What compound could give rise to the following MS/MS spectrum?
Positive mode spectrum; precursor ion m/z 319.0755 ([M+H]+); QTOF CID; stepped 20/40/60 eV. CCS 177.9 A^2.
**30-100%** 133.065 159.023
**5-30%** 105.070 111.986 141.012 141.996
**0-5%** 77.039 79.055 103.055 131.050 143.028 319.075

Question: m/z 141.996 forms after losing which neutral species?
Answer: C10H11NO2
Question: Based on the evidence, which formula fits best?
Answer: C15H14N2O4S
Question: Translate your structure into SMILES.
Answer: O=C(Cc1ccc2c(c1)CCO2)NCc1nc(C(=O)O)cs1
Question: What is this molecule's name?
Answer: 2-{[2-(2,3-dihydro-1-benzofuran-5-yl)acetamido]methyl}-1,3-thiazole-4-carboxylic acid
